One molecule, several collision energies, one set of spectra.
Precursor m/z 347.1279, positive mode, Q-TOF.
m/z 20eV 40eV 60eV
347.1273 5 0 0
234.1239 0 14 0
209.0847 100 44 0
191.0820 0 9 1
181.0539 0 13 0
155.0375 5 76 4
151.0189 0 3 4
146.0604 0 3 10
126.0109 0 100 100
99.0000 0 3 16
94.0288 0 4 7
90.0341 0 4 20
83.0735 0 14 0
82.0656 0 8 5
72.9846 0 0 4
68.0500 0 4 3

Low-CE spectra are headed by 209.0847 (C11H14ClN2+); high-CE spectra are headed by 126.0109 (C6H5ClN+).
Anyone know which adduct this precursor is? [M+H]+. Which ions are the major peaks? 234.1239 C12H16N3O2+; 209.0847 C11H14ClN2+; 181.0539 C9H10ClN2+; 155.0375 C7H8ClN2+; 126.0109 C6H5ClN+; 90.0341 C6H4N+; 83.0735 C5H9N+. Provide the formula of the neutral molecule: C17H19ClN4O2. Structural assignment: NC(=O)c1cc(OC2CCN(Cc3ccc(Cl)cn3)CC2)ccn1.
